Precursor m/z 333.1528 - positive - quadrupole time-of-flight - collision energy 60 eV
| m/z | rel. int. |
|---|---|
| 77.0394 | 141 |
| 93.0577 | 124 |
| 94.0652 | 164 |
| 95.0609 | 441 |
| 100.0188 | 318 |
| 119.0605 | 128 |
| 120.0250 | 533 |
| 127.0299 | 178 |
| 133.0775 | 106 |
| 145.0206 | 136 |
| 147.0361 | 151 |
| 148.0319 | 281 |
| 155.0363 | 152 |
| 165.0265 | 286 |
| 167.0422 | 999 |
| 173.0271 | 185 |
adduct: [M+H]+
neutral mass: 332.1449
precursor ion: C17H19F2N4O+
fragments: 167.0422 C8H5F2N2+; 120.0250 C7H3FN+; 95.0609 C5H7N2+
formula: C17H18F2N4O
rdbe: 10
groups: methoxy; aniline nitrogen; nitrile; benzene ring; pyrrolidine; pyrazole; aryl fluoride
smiles: COCC1CN(c2c(F)cc(C#N)cc2F)CC1c1cnn(C)c1
